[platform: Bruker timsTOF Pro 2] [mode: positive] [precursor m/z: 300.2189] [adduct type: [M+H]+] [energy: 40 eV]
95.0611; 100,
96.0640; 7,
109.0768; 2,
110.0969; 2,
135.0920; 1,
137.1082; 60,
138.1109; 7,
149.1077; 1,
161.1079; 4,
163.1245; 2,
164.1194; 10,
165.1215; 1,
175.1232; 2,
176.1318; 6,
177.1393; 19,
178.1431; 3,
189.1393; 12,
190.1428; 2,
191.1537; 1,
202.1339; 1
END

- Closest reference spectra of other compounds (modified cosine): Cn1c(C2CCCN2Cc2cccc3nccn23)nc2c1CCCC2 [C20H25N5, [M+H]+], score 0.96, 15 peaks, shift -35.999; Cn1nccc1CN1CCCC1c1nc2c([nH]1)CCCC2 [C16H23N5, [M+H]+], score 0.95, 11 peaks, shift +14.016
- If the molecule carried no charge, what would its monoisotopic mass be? 299.2110
- Candidate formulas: C14H26FN5O (-1.7 ppm), C17H25N5 (+2.1 ppm), C11H27F2N5O2 (-5.5 ppm), C16H29NO4 (+6.6 ppm), C14H29N5S (-9.2 ppm); 6 CHNOPSFCl formulas within 10 ppm
- What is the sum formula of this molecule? C17H25N5
- What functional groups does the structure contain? tertiary amine; pyrrolidine; imidazole; pyrazole
- Resolved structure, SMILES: Cn1nccc1CN1CCCC1c1nc2c(n1C)CCCC2
